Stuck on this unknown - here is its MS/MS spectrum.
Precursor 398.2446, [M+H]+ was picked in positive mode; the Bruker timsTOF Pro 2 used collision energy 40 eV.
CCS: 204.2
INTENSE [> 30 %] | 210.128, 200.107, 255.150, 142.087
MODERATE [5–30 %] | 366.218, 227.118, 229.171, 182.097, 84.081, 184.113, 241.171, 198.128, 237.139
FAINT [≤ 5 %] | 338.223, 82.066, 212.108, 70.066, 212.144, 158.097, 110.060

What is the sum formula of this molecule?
C23H31N3O3
Putative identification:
methyl 3-[4-(7-ethyl-1H-indol-3-yl)piperidine-1-carbonyl]piperidine-1-carboxylate
Best-matching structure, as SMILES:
CCc1cccc2c(C3CCN(C(=O)C4CCCN(C(=O)OC)C4)CC3)c[nH]c12
